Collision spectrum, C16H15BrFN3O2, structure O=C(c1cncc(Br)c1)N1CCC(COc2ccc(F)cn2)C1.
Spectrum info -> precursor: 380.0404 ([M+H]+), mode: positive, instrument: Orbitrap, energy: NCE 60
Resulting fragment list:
- High (30-100%): 155.944 [C5H3BrN+], 173.955, 183.939 [C6H3BrNO+]
- Mid (5-30%): 114.035 [C5H5FNO+]
- Low (0-5%): 212.966 [C7H6BrN2O+]
